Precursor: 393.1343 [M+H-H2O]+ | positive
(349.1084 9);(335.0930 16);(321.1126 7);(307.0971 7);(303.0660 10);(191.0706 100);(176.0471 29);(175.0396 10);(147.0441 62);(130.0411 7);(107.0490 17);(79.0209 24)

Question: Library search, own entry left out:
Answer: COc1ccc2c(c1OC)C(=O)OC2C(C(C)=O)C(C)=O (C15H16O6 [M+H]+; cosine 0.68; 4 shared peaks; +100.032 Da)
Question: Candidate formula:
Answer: C23H22O7
Question: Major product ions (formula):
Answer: 349.1084 C21H17O5+; 335.0930 C20H15O5+; 303.0660 C19H11O4+; 191.0706 C11H11O3+; 176.0471 C10H8O3+; 175.0396 C10H7O3+; 147.0441 C9H7O2+; 107.0490 C7H7O+
Question: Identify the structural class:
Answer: Isoflavonoids / Rotenoids
Question: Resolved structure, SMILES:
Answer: COc1cc2c(cc1OC)C1(O)C(=O)c3ccc4c(c3OC1CO2)C1C(O4)C1(C)C
Question: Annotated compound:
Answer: Sarcolobine
Question: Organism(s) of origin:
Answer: Sarcolobus globosus
Question: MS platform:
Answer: Orbitrap ID-X
Question: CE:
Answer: NCE 60%
